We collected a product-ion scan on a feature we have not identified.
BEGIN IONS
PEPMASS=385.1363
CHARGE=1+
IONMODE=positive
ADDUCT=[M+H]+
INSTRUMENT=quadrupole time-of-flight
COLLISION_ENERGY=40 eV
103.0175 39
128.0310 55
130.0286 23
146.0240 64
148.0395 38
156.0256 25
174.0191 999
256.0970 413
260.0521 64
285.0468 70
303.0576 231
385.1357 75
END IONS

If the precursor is [M+H]+, then M = 385.1363 - 1.0073 = 384.1290 Da.
Candidates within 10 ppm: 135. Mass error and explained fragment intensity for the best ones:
C13H20ClF3N6O2 +0.5 ppm, 95%
C12H20F3N6O3P +0.9 ppm, 96%
C16H16N8O4 -1.1 ppm, 100%
C21H18F2N2O3 +1.2 ppm, 100%
C17H17FN8S +2.4 ppm, 97%
No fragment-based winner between C21H18F2N2O3 and C16H16N8O4; C21H18F2N2O3 is assigned (+1.2 ppm, RDBE 13).
Annotated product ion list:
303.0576 C15H9F2N2O3+, loss of C6H10
285.0468 C15H7F2N2O2+, loss of C6H12O
260.0521 C14H8F2NO2+, loss of C7H11NO
256.0970 C15H14NO3+, loss of C6H5F2N
174.0191 C9H4NO3+, loss of C12H15F2N
148.0395 C8H6NO2+, loss of C13H13F2NO
146.0240 C8H4NO2+, loss of C13H15F2NO
128.0310 C6H4F2N+, loss of C15H15NO3
103.0175 C7H3O+, loss of C14H16F2N2O2
Suggested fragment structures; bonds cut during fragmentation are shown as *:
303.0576 *N1C(=O)c2ccc(C(=O)Nc3ccc(F)cc3F)cc2C1=O
256.0970 *C(=O)c1ccc2c(c1)C(=O)N(C1CCCCC1)C2=O
174.0191 *C(=O)c1ccc2c(c1)C(=O)N(*)C2=O
148.0395 *c1ccc2c(c1)C(=O)N(*)C2=O
The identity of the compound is O=C(Nc1ccc(F)cc1F)c1ccc2c(c1)C(=O)N(C1CCCCC1)C2=O, formula C21H18F2N2O3.
Isomers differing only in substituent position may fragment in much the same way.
